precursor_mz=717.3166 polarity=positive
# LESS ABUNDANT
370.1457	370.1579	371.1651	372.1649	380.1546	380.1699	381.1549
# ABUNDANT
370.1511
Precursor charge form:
[2M+Na]+
What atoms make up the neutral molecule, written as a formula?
C21H21N3O2
Looking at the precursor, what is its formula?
C42H42N6NaO4+
Which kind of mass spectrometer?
Bruker timsTOF Pro 2
CE:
20 eV
Collision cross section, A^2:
264.9
